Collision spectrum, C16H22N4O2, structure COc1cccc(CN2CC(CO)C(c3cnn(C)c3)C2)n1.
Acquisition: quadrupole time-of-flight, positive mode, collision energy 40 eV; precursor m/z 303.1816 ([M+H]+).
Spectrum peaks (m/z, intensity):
77.0395 <79> [C6H5+]
79.0551 <56>
92.0500 <42> [C6H6N+]
94.0656 <74> [C6H8N+]
95.0614 <94> [C5H7N2+]
107.0371 <35>
110.0605 <38> [C6H8NO+]
121.0766 <59> [C7H9N2+]
122.0606 <1000> [C7H8NO+]
133.0766 <23> [C8H9N2+]
135.0923 <58> [C8H11N2+]
138.1033 <21> [C7H12N3+]
147.0925 <22> [C9H11N2+]
148.0881 <29> [C8H10N3+]
151.0873 <359> [C8H11N2O+]
164.1189 <22> [C9H14N3+]
194.1297 <52> [C10H16N3O+]
303.1824 <31> [C16H23N4O2+]
